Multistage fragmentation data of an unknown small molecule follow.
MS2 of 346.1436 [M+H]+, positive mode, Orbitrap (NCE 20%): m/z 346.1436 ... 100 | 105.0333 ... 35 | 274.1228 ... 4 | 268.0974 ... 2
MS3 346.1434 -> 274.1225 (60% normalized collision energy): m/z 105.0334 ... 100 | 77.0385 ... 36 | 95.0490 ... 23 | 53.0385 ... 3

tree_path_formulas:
C22H20NO3+ -(C3H4O2)-> C19H16NO+
formula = C22H19NO3
smiles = CCOC(=O)c1ccc(N(C(=O)c2ccccc2)c2ccccc2)cc1
name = ethyl 4-(benzoylanilino)benzoate
